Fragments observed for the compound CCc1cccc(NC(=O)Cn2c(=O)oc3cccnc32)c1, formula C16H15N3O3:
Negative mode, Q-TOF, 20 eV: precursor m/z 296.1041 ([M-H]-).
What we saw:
Masse 296.1037, Int. 4 [C16H14N3O3-]
Masse 253.0984, Int. 86
Masse 149.0356, Int. 100 [C7H5N2O2-]
Masse 135.0201, Int. 34 [C6H3N2O2-]
Masse 121.0411, Int. 13 [C6H5N2O-]
Collision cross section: 174.7
